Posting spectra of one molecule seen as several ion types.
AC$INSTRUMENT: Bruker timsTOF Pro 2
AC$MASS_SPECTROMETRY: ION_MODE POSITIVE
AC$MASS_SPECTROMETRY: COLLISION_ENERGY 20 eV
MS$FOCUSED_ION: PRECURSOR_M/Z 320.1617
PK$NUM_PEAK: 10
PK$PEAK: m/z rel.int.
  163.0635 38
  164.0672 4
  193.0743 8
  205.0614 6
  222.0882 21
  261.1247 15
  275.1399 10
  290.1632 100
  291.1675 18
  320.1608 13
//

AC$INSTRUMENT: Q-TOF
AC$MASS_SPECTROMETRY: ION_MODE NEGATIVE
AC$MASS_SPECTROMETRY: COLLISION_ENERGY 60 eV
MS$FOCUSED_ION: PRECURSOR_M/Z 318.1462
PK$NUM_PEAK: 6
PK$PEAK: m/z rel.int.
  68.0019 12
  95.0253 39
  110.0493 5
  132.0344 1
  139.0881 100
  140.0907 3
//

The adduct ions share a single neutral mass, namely 319.1544 from 320.1617 as [M+H]+, 319.1535 from 318.1462 as [M-H]-.
Assigned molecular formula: C16H21N3O4. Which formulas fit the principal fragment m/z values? from the [M-H]- precursor, 68.0019 C2N2O-. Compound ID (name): N-[4-(3,4-dimethoxyphenyl)-1,2,5-oxadiazol-3-yl]-2-ethylbutanamide. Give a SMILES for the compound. CCC(CC)C(=O)Nc1nonc1-c1ccc(OC)c(OC)c1.
